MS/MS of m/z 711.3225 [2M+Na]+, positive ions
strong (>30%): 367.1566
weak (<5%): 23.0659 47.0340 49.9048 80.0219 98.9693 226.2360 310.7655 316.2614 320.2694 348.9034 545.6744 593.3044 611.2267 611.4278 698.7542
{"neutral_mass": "344.1671", "formula": "C18H24N4OS", "name": "N-(2-{5H,6H,7H-pyrrolo[2,1-c][1,2,4]triazol-3-yl}ethyl)-4H,5H,6H,7H,8H,9H-cycloocta[b]thiophene-2-carboxamide", "smiles": "n12c(nnc1CCNC(=O)c1cc3c(s1)CCCCCC3)CCC2", "instrument": "Bruker timsTOF Pro 2", "collision_energy": "20 eV", "ccs": "266.5"}
